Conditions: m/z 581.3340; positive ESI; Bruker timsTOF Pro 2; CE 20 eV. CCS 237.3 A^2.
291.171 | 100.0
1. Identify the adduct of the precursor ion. [2M+H]+
2. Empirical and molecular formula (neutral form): C16H22N2O3
